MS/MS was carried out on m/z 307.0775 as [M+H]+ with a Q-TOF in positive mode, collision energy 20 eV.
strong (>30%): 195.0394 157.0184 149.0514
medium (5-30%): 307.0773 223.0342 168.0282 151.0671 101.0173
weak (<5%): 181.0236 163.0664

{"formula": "C12H11FN6OS", "smiles": "Cc1ccc(-c2noc(CSc3nnnn3C)n2)cc1F"}
